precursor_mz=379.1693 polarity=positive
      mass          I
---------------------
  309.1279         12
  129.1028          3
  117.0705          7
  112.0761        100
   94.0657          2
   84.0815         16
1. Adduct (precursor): [M+H]+
2. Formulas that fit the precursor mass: C19H26N2O4S (+1.8 ppm), C13H29Cl2FN4O3 (+5.2 ppm), C12H29ClFN4O4P (+5.6 ppm); 96 CHNOPSFCl formulas within 10 ppm
3. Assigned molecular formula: C19H26N2O4S
4. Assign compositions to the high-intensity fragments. 309.1279 C15H21N2O3S+; 112.0761 C6H10NO+; 84.0815 C5H10N+
5. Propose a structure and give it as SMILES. CC(C)C(=O)N1CCC(C(=O)NC2CS(=O)(=O)Cc3ccccc32)CC1
6. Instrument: Bruker timsTOF Pro 2
7. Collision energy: 40 eV
8. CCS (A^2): 185.4
